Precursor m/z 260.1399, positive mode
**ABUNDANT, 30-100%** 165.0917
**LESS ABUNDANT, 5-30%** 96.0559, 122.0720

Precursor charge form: [M+H]+. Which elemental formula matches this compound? C14H17N3O2. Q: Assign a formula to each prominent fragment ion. 165.0917 C10H13O2+, 122.0720 C6H8N3+, 96.0559 C4H6N3+. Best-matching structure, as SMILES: COc1ccc(C(C)Nc2ncccn2)cc1OC. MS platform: Bruker timsTOF Pro 2. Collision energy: 20 eV. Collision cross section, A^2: 158.7.
